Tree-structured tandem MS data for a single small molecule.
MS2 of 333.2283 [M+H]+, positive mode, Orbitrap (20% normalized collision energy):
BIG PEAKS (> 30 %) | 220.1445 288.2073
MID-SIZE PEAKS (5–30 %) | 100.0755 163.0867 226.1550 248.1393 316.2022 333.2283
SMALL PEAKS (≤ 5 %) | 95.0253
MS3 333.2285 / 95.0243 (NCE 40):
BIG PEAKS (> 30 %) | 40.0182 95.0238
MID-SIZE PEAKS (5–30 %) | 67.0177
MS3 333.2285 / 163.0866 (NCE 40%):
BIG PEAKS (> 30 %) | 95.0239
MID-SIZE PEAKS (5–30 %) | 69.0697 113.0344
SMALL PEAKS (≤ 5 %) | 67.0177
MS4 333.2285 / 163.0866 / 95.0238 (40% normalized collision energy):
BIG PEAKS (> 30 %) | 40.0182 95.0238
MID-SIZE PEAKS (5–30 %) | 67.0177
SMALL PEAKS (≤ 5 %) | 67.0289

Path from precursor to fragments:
C18H29N4O2+, minus C14H26N2O gives C4H3N2O+
C18H29N4O2+, minus C9H18N2O gives C9H11N2O+, minus C5H8 gives C4H3N2O+
Question: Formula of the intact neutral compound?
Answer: C18H28N4O2
Question: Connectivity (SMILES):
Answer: CC1(C)CCC(NC(=O)c2ccnn2C2CCCC2)(C(N)=O)CC1
